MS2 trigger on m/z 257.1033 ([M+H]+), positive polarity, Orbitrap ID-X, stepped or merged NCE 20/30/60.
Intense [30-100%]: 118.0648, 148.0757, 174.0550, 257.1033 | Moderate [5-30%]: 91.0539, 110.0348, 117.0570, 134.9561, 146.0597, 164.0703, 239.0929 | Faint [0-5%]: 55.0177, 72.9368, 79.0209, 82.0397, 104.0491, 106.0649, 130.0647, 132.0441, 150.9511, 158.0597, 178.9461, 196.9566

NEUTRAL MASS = 256.0960
FRAGMENTS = 239.0929 C13H11N4O+; 174.0550 C10H8NO2+; 148.0757 C9H10NO+; 146.0597 C9H8NO+; 118.0648 C8H8N+; 117.0570 C8H7N+; 110.0348 C4H4N3O+; 91.0539 C7H7+
NEUTRAL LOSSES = H2O (water) to 239.0929
FORMULA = C13H12N4O2
RDBE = 10
GROUPS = amide; lactam; benzene ring; pyrazole
SMILES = O=C1CCc2cc(C(=O)Nc3ccn[nH]3)ccc2N1
